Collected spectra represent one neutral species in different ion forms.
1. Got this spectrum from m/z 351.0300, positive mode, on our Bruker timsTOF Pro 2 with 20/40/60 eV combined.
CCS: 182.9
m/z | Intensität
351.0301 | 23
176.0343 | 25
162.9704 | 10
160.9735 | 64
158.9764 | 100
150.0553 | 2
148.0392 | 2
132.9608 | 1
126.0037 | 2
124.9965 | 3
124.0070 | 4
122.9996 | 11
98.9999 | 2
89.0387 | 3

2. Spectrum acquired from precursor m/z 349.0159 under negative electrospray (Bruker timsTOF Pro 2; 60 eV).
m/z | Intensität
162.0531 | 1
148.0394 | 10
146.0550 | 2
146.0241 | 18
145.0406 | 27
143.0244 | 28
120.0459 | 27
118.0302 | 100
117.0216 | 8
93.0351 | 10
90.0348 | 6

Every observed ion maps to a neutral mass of 350.0227 from 351.0300 as [M+H]+, 350.0232 from 349.0159 as [M-H]-.
{"formula": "C16H12Cl2N2O3", "fragments": "from the [M-H]- precursor, 146.0241 C8H4NO2-, 145.0406 C8H5N2O-, 143.0244 C8H3N2O-, 120.0459 C7H6NO-, 118.0302 C7H4NO-", "name": "N-[(2,4-dichlorophenyl)methyl]-3-oxo-3,4-dihydro-2H-1,4-benzoxazine-6-carboxamide", "smiles": "O=C1COc2ccc(C(=O)NCc3ccc(Cl)cc3Cl)cc2N1"}
